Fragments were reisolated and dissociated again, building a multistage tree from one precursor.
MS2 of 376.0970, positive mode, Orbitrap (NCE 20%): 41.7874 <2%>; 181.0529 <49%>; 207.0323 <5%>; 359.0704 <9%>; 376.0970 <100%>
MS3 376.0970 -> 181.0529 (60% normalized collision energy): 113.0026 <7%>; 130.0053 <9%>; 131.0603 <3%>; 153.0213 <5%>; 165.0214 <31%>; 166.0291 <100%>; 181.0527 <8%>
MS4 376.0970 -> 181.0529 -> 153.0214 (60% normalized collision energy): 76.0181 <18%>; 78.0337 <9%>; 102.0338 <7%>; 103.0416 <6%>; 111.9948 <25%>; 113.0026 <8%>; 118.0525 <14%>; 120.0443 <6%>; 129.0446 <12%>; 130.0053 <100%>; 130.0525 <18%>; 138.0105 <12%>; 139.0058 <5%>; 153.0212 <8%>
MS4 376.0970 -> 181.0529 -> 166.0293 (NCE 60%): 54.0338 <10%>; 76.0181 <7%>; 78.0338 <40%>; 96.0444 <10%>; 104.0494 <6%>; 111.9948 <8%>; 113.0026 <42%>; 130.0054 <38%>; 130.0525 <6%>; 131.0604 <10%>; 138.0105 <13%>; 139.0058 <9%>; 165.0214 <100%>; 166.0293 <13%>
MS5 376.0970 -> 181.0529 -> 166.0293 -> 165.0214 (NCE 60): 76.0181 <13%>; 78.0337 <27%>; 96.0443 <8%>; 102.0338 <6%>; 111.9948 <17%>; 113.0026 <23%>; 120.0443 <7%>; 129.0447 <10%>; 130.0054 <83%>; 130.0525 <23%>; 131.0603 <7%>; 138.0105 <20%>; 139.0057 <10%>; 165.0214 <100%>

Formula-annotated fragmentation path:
C17H16ClFN5O2+ -(C8H6FN3O2)-> C9H10ClN2+ -(C2H4)-> C7H6ClN2+
C17H16ClFN5O2+ -(C8H6FN3O2)-> C9H10ClN2+ -(CH3)-> C8H7ClN2+ -(H)-> C8H6ClN2+
ADDUCT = [M+H]+
FORMULA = C17H15ClFN5O2
SMILES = c1c(NC(=O)c2c(CC)nc3ccc(Cl)cn23)ccc(F)c1NC(N)=O
